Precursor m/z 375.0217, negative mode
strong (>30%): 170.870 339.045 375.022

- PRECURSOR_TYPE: [M+Cl]-
- What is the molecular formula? C13H17BrN4O2
- Formula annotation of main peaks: 339.045 C13H16BrN4O2-
- NEUTRAL_LOSSES: ClH (hydrogen chloride) to 339.045
- Enter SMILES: CCOc1cc(CNc2ncn[nH]2)cc(Br)c1OCC
- Which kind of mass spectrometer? Orbitrap ID-X
- Energy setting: NCE 15%
